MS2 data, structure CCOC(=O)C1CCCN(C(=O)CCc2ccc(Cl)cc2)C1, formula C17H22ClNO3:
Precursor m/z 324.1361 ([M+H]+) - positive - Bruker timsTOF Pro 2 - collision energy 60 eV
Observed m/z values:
> 30 %: 125.0160,103.0545,84.0809. 5–30 %: 139.0312,112.0758,101.0598,89.0387,83.0494,77.0388. ≤ 5 %: 99.0000.
CCS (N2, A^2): 166.7
